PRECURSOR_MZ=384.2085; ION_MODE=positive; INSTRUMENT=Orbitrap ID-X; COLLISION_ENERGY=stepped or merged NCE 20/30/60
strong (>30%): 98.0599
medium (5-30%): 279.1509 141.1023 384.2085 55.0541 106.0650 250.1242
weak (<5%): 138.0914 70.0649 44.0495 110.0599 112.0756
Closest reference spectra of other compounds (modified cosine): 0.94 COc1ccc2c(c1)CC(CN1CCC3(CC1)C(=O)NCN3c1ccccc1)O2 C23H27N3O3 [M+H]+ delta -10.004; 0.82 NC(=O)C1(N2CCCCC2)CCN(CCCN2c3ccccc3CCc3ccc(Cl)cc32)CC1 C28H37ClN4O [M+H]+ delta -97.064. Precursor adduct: [M+H]+. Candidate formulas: C14H28ClF2N7O (+0.1 ppm), C22H26FN3O2 (+0.8 ppm), C13H29N5O8 (-1.0 ppm), C12H27F2N9OS (-3.9 ppm), C15H23F2N9O (+4.9 ppm); 28 CHNOPSFCl formulas within 5 ppm. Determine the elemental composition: C22H26FN3O2. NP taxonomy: Alkaloids; Tryptophan alkaloids; Carboline alkaloids. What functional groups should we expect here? lactam; tertiary amine; aniline nitrogen; benzene ring; piperidine; aryl fluoride. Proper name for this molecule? Spiramide. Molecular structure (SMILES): O=C1NCN(c2ccccc2)C12CCN(CCCOc1ccc(F)cc1)CC2. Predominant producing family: Rosaceae.
